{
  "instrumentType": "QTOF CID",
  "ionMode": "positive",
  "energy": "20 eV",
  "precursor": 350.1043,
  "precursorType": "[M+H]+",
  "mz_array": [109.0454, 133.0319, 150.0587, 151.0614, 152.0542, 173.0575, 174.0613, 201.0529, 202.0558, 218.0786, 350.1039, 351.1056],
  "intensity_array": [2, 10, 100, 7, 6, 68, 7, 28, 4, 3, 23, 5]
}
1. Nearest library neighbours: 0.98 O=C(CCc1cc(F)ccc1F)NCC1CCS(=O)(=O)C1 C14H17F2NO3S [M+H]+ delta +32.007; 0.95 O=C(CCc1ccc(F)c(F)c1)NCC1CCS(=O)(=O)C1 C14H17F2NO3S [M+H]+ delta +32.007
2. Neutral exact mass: 349.0959
3. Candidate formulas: C10H13F6N5O2 (-0.9 ppm), C8H18F3N7OS2 (+1.1 ppm), C15H18F3NO3S (+3.1 ppm), C12H23Cl2F2N3S (+3.6 ppm), C11H18F3NO8 (-4.1 ppm); 87 CHNOPSFCl formulas within 10 ppm
4. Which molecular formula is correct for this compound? C15H18F3NO3S
5. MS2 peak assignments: 201.0529 C10H8F3O+; 173.0575 C9H8F3+; 150.0587 C5H12NO2S+; 133.0319 C5H9O2S+
6. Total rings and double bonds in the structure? 6
7. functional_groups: amide; sulfone; benzene ring; trifluoromethyl
8. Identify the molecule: 4,4,4-trifluoro-N-(3-methyl-1,1-dioxo-1lambda6-thiolan-3-yl)-3-phenylbutanamide
9. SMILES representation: CC1(NC(=O)CC(c2ccccc2)C(F)(F)F)CCS(=O)(=O)C1
